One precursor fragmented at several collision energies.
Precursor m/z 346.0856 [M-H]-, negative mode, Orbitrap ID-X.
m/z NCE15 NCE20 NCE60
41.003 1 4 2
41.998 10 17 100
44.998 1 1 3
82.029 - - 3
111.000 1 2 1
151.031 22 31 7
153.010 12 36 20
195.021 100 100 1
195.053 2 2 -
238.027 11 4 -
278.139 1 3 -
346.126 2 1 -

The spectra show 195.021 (C10H8ClO2-) as the strongest signal at low energy, with 41.998 (CNO-) taking its place at high energy.
1. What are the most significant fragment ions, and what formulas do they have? 238.027 C11H9ClNO3-; 195.021 C10H8ClO2-; 153.010 C8H6ClO-; 151.031 C9H8Cl-; 41.998 CNO-
2. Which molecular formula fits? C18H18ClNO4
3. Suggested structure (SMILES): O=C(O)CC(CNC(=O)OCc1ccccc1)c1ccc(Cl)cc1
